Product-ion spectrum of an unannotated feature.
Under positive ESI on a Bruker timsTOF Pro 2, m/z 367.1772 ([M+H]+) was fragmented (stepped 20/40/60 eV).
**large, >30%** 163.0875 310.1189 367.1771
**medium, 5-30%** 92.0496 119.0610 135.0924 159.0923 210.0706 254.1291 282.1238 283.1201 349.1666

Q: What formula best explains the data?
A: C20H22N4O3
Q: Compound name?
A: N-[3-(cyclopropylcarbamoyl)phenyl]-4-(morpholin-4-yl)pyridine-2-carboxamide
Q: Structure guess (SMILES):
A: O=C(NC1CC1)c1cccc(NC(=O)c2cc(N3CCOCC3)ccn2)c1
